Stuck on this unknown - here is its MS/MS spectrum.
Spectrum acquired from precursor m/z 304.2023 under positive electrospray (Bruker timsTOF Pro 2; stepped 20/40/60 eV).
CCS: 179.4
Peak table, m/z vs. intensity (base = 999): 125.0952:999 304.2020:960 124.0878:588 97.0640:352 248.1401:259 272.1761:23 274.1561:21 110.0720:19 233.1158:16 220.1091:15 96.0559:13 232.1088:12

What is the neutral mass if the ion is [M+H]+? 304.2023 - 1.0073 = 303.1950 Da.
Accurate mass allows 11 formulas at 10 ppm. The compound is C17H25N3O2 (+1.1 ppm, 7 rings plus double bonds).
Here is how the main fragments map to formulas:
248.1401 C13H18N3O2+, loss of butene (C4H8)
124.0878 C6H10N3+, loss of C11H16O2
97.0640 C6H9O+, loss of C11H17N3O
Substructures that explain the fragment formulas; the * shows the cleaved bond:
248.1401 *c1cc(OC)ccc1OCc1nnc(C)n1CC
124.0878 *Cc1nnc(C)n1CC
We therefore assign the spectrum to CCn1c(C)nnc1COc1ccc(OC)cc1C(C)(C)C, a compound of formula C17H25N3O2.
Closely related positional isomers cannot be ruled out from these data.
